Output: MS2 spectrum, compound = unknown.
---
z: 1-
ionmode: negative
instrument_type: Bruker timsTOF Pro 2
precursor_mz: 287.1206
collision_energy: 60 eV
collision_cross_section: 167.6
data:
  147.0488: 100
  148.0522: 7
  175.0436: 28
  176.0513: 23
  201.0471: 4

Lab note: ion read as [M-H]-, so M = 287.1206 + 1.0073 = 288.1279 Da.
Formula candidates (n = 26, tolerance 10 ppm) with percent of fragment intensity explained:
C16H17FN2O2 +1.6 ppm, 100%
C11H18ClFN6 +4.6 ppm, 100%
C9H14F2N8O +7.0 ppm, 100%
C11H20N4O3S +7.9 ppm, 100%
The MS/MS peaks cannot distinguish C16H17FN2O2 from C11H18ClFN6. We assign C16H17FN2O2 (+1.6 ppm error, RDBE 9).
Proposed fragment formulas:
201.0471 C11H6FN2O-, loss of C5H10O
176.0513 C10H7FNO-, loss of C6H9NO
175.0436 C10H6FNO-, loss of C6H10NO
147.0488 C9H6FN-, loss of C7H10NO2
All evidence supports C16H17FN2O2 with the connectivity Cc1cc(F)cc2c(=O)c(C(=O)N3CCCCC3)c[nH]c12.
